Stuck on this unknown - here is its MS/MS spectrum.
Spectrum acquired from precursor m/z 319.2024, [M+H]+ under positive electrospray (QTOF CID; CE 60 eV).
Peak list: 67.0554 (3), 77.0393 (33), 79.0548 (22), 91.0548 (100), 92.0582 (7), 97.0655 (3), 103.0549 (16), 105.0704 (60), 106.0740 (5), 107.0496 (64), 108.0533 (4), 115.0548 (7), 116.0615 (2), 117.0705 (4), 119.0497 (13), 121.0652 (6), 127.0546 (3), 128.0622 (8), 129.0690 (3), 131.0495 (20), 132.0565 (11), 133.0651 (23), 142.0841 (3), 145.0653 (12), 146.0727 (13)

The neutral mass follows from [M+H]+ as 319.2024 - 1.0073 = 318.1951 Da.
Against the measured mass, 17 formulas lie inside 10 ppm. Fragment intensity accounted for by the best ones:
C18H26N2O3 +2.5 ppm, 98%
C12H27N6O2P +5.7 ppm, 72%
C11H23FN8O2 +7.3 ppm, 73%
C13H24F2N6O -8.9 ppm, 71%
Since C18H26N2O3 explains more fragment intensity than any rival, it was chosen (+2.5 ppm, RDBE 7).
Fragment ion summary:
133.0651 C9H9O+, loss of C9H18N2O2
131.0495 C9H7O+, loss of C9H20N2O2
119.0497 C8H7O+, loss of C10H20N2O2
107.0496 C7H7O+, loss of C11H20N2O2
105.0704 C8H9+, loss of C10H18N2O3
103.0549 C8H7+, loss of C10H20N2O3
91.0548 C7H7+, loss of C11H20N2O3; benzyl/tropylium
79.0548 C6H7+, loss of C12H20N2O3
77.0393 C6H5+, loss of C12H22N2O3; phenyl
Fragments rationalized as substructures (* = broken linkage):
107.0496 *Cc1ccccc1O*
91.0548 *Cc1ccccc1*
79.0548 *c1ccccc1*
77.0393 *c1ccccc1*
Identified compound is 4-(aminomethyl)-N-[(2-cyclobutoxyphenyl)methyl]oxane-4-carboxamide; C18H26N2O3; NCC1(C(=O)NCc2ccccc2OC2CCC2)CCOCC1
